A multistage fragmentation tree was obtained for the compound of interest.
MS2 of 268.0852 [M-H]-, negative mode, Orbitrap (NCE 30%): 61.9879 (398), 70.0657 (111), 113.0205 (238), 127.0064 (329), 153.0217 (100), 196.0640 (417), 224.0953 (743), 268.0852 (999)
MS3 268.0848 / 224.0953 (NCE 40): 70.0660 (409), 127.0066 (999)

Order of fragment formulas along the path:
C12H15ClN3O2-, minus CO2 gives C11H15ClN3-
1. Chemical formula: C12H16ClN3O2
2. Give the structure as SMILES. CC(C(=O)O)N1CCN(c2ccc(Cl)cn2)CC1
3. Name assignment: 2-[4-(5-chloropyridin-2-yl)piperazin-1-yl]propanoic acid
